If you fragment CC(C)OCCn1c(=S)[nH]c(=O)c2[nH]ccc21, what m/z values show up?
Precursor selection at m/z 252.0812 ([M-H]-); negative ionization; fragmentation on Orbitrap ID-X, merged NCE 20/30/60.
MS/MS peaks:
strong (>30%): 57.9753 192.0235 [C8H6N3OS-] 252.0805 [C11H14N3O2S-]
medium (5-30%): 91.0298 166.0080 [C6H4N3OS-]
weak (<5%): 123.0021 132.0201
